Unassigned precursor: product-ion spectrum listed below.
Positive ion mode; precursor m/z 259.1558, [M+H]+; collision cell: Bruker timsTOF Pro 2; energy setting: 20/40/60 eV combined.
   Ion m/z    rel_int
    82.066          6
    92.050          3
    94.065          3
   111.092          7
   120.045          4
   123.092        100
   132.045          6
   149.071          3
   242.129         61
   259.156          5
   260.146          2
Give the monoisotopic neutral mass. 258.1481. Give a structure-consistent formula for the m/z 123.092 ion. C7H11N2+. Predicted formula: C14H18N4O. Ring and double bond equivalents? 8. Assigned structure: c1ccc(C(N)=O)cc1NCc1c(C)nn(C)c1C.
